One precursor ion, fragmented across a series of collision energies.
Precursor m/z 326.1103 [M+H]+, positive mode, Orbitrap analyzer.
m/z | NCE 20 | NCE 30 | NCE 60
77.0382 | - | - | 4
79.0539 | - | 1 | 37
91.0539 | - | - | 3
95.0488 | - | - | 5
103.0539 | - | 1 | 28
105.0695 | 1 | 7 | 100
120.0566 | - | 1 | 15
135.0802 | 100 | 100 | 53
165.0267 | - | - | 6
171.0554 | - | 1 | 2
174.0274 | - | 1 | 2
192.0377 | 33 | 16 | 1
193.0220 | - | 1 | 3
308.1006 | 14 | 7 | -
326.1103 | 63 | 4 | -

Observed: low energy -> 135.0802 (C9H11O+) base peak; high energy -> 105.0695 (C8H9+) base peak.
For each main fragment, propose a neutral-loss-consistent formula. 308.1006 C15H13F3N3O+, 192.0377 C6H5F3N3O+, 135.0802 C9H11O+, 105.0695 C8H9+, 103.0539 C8H7+, 79.0539 C6H7+
Which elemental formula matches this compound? C15H14F3N3O2
SMILES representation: COc1cccc(CCNC(=O)c2nccc(C(F)(F)F)n2)c1
